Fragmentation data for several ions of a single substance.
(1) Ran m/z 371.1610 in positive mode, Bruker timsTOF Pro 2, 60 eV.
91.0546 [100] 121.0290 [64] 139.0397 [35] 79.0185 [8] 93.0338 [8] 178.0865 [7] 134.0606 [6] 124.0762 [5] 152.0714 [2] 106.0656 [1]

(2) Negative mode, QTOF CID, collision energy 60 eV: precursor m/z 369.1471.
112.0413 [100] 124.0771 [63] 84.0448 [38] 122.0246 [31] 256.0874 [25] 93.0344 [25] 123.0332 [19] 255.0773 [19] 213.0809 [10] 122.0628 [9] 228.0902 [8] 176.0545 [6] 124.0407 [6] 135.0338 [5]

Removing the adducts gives 370.1537 from 371.1610 as [M+H]+; 370.1544 from 369.1471 as [M-H]-.
Question: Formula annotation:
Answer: C20H22N2O5
Question: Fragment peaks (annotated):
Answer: from the [M+H]+ precursor, 139.0397 C7H7O3+, 121.0290 C7H5O2+, 93.0338 C6H5O+, 91.0546 C7H7+, 79.0185 C5H3O+
Question: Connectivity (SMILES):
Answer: C(c1cc(C(=O)O)c(C)o1)N(C)C(=O)C1CC(=O)N(Cc2ccccc2)C1
